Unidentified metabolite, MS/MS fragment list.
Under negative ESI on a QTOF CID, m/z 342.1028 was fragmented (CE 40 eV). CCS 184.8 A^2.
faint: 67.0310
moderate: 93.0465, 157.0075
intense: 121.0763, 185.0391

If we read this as [M-H]-, the neutral should be 342.1028 + 1.0073 = 343.1101 Da.
Of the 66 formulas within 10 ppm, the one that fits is C16H17N5O2S (-0.6 ppm, RDBE 11).
MS2 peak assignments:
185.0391 C7H9N2O2S-, loss of C9H7N3
157.0075 C5H5N2O2S-, loss of C11H11N3
121.0763 C7H9N2-, loss of C9H7N3O2S
93.0465 C5H5N2-, loss of C11H11N3O2S
Each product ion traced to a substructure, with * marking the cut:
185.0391 *S(=O)(=O)c1cnn(C2CCC2)c1
121.0763 *c1cnn(C2CCC2)c1
These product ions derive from O=S(=O)(Nc1cc(-c2ccccc2)n[nH]1)c1cnn(C2CCC2)c1, molecular formula C16H17N5O2S.
